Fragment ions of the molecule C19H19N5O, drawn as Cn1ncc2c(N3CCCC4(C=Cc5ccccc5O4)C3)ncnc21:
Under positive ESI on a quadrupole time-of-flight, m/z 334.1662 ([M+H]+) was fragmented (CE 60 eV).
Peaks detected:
133.0518/100 [C6H5N4+]
162.0781/71 [C7H8N5+]
199.0858/54
128.0627/41 [C10H8+]
129.0698/31 [C10H9+]
157.0652/25 [C11H9O+]
127.0550/23 [C10H7+]
91.0545/17 [C7H7+]
107.0495/15 [C7H7O+]
131.0497/14 [C9H7O+]
174.0783/12 [C8H8N5+]
115.0549/11 [C9H7+]
198.0779/10 [C10H8N5+]
144.0571/10
77.0389/10 [C6H5+]
172.0756/9 [C11H10NO+]
Ion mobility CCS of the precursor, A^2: 173.0
